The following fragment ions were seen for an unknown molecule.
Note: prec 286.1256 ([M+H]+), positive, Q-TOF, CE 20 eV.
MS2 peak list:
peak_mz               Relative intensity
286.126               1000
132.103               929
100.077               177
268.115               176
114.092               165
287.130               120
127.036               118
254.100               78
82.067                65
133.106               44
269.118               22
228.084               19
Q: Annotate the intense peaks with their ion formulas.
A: 268.115 C14H16F2NO2+, 254.100 C13H14F2NO2+, 132.103 C6H14NO2+, 127.036 C7H5F2+, 114.092 C6H12NO+, 100.077 C5H10NO+, 82.067 C5H8N+
Q: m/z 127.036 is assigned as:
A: C7H5F2+
Q: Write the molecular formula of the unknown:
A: C14H17F2NO3
Q: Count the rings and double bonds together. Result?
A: 6
Q: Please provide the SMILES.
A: COC1CC(CO)N(C(=O)Cc2c(F)cccc2F)C1
